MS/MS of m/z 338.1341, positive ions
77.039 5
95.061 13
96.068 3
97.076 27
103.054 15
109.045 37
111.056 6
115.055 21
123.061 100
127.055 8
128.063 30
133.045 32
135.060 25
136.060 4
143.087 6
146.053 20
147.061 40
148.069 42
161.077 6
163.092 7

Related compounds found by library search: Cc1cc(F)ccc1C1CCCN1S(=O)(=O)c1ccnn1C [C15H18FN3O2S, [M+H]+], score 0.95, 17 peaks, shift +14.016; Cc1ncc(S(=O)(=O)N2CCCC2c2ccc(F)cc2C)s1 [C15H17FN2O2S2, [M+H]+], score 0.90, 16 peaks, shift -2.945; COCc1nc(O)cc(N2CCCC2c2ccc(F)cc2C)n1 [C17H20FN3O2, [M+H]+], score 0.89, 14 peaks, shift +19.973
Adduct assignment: [M+H]+
Possible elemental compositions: C16H20FN3O2S (+2.4 ppm), C21H17F2NO (-3.0 ppm), C12H20FN3O7 (-5.1 ppm); 59 CHNOPSFCl formulas within 10 ppm
So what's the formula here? C16H20FN3O2S
Major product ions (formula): 148.069 C10H9F+, 147.061 C10H8F+, 123.061 C8H8F+
Any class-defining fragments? 109.045 = fluorobenzyl
Equivalents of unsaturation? 8
Proposed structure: Cc1cc(F)ccc1C1CCCN1S(=O)(=O)c1c(C)cnn1C
Instrument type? Bruker timsTOF Pro 2
Which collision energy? 60 eV
CCS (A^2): 169.5
